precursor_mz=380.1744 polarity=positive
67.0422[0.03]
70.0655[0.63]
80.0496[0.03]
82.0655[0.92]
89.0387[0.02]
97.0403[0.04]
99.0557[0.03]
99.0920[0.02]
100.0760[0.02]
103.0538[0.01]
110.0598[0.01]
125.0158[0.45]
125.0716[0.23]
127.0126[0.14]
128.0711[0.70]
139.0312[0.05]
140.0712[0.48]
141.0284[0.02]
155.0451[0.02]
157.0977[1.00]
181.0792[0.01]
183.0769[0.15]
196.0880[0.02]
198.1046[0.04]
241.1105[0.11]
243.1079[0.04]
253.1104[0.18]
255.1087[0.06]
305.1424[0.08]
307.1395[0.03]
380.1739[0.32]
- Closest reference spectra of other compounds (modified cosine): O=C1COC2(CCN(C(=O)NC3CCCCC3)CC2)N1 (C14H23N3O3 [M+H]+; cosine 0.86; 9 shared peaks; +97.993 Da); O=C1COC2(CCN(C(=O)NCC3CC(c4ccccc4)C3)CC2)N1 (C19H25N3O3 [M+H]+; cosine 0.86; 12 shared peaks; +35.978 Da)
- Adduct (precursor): [M+H]+
- exact_mass_neutral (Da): 379.1663
- What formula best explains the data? C19H26ClN3O3
- Telltale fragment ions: 125.0158 = chlorobenzyl
- Please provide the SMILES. CC(C)C(CNC(=O)N1CCC2(CC1)NC(=O)CO2)c1ccc(Cl)cc1
- MS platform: Bruker timsTOF Pro 2
- Which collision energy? 20/40/60 eV combined
- CCS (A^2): 195.8
